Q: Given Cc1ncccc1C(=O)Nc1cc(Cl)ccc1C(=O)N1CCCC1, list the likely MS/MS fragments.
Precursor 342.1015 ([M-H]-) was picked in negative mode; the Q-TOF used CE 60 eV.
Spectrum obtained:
92.051(100%) C6H6N-;126.012(40%) C6H5ClN-;126.992(5%)
154.007(22%) C7H5ClNO-;164.996(7%);168.044(8%)
179.003(12%) C8H4ClN2O-;187.087(15%) C11H11N2O-;223.067(5%) C11H12ClN2O-
270.046(5%) C14H9ClN3O-
CCS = 180.0
